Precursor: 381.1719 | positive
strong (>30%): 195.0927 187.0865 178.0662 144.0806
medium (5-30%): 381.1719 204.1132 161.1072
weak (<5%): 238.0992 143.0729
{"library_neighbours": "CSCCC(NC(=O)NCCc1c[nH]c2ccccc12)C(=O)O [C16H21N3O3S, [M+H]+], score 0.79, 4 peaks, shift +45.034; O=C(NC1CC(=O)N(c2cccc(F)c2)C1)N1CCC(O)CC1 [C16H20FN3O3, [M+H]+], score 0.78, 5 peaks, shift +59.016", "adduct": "[M+H]+", "candidate_formulas": "C21H21FN4O2 (-0.6 ppm), C21H29FOS2 (+0.6 ppm), C20H25FO6 (+2.9 ppm), C20H28O5S (-2.9 ppm); 46 CHNOPSFCl formulas within 5 ppm", "formula": "C21H21FN4O2", "smiles": "O=C(NCCc1c[nH]c2ccccc12)NC1CC(=O)N(c2ccc(F)cc2)C1", "instrument": "Orbitrap ID-X", "collision_energy": "NCE 20"}
